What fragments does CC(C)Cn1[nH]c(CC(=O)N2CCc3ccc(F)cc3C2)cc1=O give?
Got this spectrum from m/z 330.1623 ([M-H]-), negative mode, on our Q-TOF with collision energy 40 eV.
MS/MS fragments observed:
179.083;100 [C9H11N2O2-]
153.103;9 [C8H13N2O-]
122.012;19 [C5H2N2O2-]
96.033;6 [C4H4N2O-]
CCS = 181.7
